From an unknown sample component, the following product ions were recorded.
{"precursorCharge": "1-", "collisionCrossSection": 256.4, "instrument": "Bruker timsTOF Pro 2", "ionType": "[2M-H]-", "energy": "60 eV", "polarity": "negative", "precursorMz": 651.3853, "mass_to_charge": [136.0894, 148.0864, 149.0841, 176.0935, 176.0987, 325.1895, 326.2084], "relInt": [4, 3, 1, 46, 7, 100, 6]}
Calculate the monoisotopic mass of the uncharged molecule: 326.1967
Molecular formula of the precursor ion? C32H43N16-
What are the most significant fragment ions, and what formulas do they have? 325.1895 C16H21N8-; 176.0935 C8H10N5-; 136.0894 C7H10N3-
Fragment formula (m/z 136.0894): C7H10N3-
Candidate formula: C16H22N8
Give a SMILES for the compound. Cc1nc(C2CCCN(c3cc(C(C)C)nc4ncnn34)C2)n[nH]1
Compound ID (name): 3-(5-methyl-1H-1,2,4-triazol-3-yl)-1-[5-(propan-2-yl)-[1,2,4]triazolo[1,5-a]pyrimidin-7-yl]piperidine
